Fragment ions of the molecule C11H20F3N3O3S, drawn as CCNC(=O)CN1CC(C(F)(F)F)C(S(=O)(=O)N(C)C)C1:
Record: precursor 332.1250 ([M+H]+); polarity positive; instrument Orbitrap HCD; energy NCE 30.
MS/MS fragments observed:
# > 30 %
150.0525 / 259.0722
# 5–30 %
152.0681 / 223.1054
# ≤ 5 %
58.0651 / 216.0304 / 243.0765 / 332.1243
